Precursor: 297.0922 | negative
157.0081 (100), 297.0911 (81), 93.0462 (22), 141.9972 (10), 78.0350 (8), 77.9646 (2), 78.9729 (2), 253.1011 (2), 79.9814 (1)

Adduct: [M-H]-
Formula: C13H18N2O4S
Fragments: 157.0081 C5H5N2O2S-; 141.9972 C5H4NO2S-; 78.0350 C5H4N-
Name: (1r,4r)-4-[(pyridine-3-sulfonamido)methyl]cyclohexane-1-carboxylic acid
Smiles: O=C(O)C1CCC(CNS(=O)(=O)c2cccnc2)CC1
Instrument: Bruker timsTOF Pro 2
Collision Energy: 20/40/60 eV combined
Ccs: 173.0
